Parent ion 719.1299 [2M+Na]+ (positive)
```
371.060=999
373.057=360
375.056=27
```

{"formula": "C17H17ClN2O2S", "precursor_ion": "C34H34Cl2N4NaO4S2+", "instrument": "Bruker timsTOF Pro 2", "collision_energy": "20 eV", "ccs": "247.9"}
